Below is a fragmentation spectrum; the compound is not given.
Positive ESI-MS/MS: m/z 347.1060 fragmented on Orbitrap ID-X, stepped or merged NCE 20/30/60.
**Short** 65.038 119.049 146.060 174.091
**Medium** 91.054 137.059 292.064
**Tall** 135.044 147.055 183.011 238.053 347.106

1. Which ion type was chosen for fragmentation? [M+H]+
2. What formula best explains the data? C17H18N2O4S
3. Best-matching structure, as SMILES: Cc1cc(OC2CN(S(=O)(=O)c3ccc4c(c3)CCO4)C2)ccn1
